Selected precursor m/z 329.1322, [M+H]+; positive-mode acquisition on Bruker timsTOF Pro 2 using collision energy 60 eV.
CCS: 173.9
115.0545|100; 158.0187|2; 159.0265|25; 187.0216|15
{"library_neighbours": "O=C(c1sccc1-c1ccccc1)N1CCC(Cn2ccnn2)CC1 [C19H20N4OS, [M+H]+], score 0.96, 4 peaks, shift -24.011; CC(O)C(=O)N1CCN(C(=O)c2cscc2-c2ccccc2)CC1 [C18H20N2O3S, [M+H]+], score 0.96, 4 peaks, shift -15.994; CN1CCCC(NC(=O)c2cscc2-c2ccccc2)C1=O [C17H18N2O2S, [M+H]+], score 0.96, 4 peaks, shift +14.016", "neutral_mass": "328.1245", "formula": "C18H20N2O2S", "fragments": "187.0216 C11H7OS+; 159.0265 C10H7S+", "rdbe": "10", "smiles": "CNC(=O)C1CCCN(C(=O)c2cscc2-c2ccccc2)C1", "name": "N-methyl-1-(4-phenylthiophene-3-carbonyl)piperidine-3-carboxamide"}
